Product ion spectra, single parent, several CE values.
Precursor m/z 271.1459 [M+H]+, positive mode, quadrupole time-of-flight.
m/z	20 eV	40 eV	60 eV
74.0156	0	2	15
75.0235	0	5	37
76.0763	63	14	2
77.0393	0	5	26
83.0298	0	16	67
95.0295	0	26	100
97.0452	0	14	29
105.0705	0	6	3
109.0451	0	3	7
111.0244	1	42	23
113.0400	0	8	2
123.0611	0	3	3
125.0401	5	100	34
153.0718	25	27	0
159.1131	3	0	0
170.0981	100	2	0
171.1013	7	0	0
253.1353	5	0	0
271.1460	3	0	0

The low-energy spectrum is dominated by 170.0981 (C9H13FNO+), the high-energy spectrum by 95.0295 (C6H4F+).
FRAGMENTS	170.0981 C9H13FNO+, 153.0718 C9H10FO+, 125.0401 C7H6FO+, 111.0244 C6H4FO+, 97.0452 C6H6F+, 95.0295 C6H4F+, 83.0298 C5H4F+, 76.0763 C3H10NO+
FORMULA	C13H19FN2O3
NAME	1-[1-(4-fluorophenoxy)propan-2-yl]-3-[(2R)-2-hydroxypropyl]urea
SMILES	Fc1ccc(OCC(C)NC(=O)NCC(C)O)cc1
